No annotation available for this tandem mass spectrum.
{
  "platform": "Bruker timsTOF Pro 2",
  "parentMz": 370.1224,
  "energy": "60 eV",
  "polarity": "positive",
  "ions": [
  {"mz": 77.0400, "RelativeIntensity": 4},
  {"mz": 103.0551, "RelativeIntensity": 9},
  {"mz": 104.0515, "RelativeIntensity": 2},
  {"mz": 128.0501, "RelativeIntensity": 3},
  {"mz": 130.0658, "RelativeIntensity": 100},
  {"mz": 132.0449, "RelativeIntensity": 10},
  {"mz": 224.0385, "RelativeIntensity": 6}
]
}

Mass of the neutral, [M+H]+ basis: 370.1224 - 1.0073 = 369.1151 Da
Of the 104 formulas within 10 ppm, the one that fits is C19H19N3O3S (+1.1 ppm, RDBE 12).
Top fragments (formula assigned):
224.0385 C10H10NO3S+, loss of C9H10N2
132.0449 C8H6NO+, loss of C11H14N2O2S
130.0658 C9H8N+, loss of C10H12N2O3S
103.0551 C8H7+, loss of C11H13N3O3S
77.0400 C6H5+, loss of C13H15N3O3S; phenyl
Fragment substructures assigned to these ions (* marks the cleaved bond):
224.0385 *C(=O)c1ccc(N2CCCS2(=O)=O)cc1
132.0449 *CNC(=O)c1ccc(*)cc1
130.0658 *Cc1cc2ccccc2[nH]1
77.0400 *c1ccc(*)cc1
This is 4-(1,1-dioxo-1lambda6,2-thiazolidin-2-yl)-N-[(1H-indol-2-yl)methyl]benzamide (C19H19N3O3S): c1cc(N2CCCS2(=O)=O)ccc1C(=O)NCc1cc2ccccc2[nH]1
